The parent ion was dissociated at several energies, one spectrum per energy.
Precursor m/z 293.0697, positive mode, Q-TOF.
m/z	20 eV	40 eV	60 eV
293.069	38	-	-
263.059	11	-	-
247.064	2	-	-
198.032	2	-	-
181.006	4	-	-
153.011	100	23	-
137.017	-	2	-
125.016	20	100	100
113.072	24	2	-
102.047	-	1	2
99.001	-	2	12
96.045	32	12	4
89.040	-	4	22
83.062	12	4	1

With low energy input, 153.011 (C8H6ClO+) is the prominent product ion; with high energy input, 125.016 (C7H6Cl+) is.
{"adduct": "[M+H]+", "fragments": "263.059 C13H12ClN2O2+, 153.011 C8H6ClO+, 125.016 C7H6Cl+, 113.072 C5H9N2O+, 99.001 C5H4Cl+, 89.040 C7H5+, 83.062 C4H7N2+", "formula": "C14H13ClN2O3", "smiles": "Clc1ccc2c(c1)CC(c1nc(C3CCOC3)no1)O2"}
